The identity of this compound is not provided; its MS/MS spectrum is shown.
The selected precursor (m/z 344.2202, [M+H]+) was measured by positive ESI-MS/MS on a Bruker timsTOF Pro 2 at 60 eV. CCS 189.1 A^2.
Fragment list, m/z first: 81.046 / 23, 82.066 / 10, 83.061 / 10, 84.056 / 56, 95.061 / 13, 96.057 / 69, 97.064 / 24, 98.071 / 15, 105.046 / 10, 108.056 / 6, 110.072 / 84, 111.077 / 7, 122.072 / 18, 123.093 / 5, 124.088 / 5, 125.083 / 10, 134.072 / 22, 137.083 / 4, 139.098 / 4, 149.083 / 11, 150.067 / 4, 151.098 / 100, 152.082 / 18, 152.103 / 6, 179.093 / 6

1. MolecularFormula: C17H25N7O
2. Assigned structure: Cc1c(NC(=O)C2Cn3c(C)nnc3CN2C)cnn1C1CCCC1
